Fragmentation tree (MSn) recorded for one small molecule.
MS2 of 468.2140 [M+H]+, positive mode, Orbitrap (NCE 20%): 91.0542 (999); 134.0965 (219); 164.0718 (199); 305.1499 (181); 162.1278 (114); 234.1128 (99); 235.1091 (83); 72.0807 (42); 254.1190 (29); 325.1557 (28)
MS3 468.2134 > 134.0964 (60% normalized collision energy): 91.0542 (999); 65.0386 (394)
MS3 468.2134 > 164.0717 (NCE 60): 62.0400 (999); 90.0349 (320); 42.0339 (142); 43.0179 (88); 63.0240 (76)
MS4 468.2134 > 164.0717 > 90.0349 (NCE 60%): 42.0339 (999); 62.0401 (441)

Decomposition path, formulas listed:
C22H31FN3O7+ -(C16H20N2O4)-> C6H11FNO3+ -(C3H6O2)-> C3H5FNO+
Formula: C22H30FN3O7
Smiles: FCC(=O)C(CC(=O)OC)NC(=O)C(C)NC(=O)C(NC(=O)OCc1ccccc1)C(C)C
